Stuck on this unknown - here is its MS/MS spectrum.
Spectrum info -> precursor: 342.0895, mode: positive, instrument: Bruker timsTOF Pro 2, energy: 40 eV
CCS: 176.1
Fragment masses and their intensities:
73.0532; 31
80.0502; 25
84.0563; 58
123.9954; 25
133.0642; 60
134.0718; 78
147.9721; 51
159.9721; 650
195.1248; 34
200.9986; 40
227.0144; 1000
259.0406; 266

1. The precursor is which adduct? [M+H]+
2. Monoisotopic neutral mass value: 341.0810
3. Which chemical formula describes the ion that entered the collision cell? C14H18Cl2N5O+
4. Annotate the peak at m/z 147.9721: C5H4Cl2N+
5. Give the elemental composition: C14H17Cl2N5O
6. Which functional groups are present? methoxy, tertiary amine, pyridine, pyrrolidine, aryl chloride
7. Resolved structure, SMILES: COC1CC(c2nc(C)n[nH]2)N(Cc2ncc(Cl)cc2Cl)C1
